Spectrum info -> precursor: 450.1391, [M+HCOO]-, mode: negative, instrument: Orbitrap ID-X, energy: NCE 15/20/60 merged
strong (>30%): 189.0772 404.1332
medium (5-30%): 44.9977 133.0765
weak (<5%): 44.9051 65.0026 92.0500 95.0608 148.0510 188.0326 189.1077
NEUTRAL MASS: 405.1413
FORMULA: C19H18F3N5O2
FRAGMENTS: 404.1332 C19H17F3N5O2-; 189.0772 C9H9N4O-
SMILES: Cc1cc(C)n(-c2ccc(=O)n(CCNC(=O)c3cccc(C(F)(F)F)c3)n2)n1
